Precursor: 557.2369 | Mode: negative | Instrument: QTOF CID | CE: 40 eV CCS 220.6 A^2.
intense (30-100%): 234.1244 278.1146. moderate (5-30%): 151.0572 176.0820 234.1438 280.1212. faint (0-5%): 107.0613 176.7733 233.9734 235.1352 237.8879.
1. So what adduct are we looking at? [2M-H]-
2. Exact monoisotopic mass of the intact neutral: 279.1219
3. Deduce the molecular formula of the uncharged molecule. C13H17N3O4
4. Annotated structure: Cc1ncc(C(=O)N2CCOCC2CC(=O)O)c(C)n1
5. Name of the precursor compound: 2-[4-(2,4-dimethylpyrimidine-5-carbonyl)morpholin-3-yl]acetic acid
